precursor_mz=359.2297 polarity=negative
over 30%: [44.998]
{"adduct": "[M+HCOO]-", "formula": "C15H30N4O3", "groups": "methoxy; urea; piperidine", "smiles": "COCCNC(=O)NCC1CCN(C(=O)NC(C)(C)C)CC1", "instrument": "Orbitrap ID-X", "collision_energy": "NCE 20"}
